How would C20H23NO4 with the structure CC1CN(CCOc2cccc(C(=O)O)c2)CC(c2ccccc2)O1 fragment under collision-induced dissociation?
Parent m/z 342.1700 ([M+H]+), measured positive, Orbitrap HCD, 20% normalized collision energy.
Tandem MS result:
abundant (above 30% of base peak): [342.1696 [C20H24NO4+]]
less abundant (5-30%): [72.0803 [C4H10N+]]
low abundance (below 5%): [324.1598 [C20H22NO3+]; 222.1122 [C12H16NO3+]]
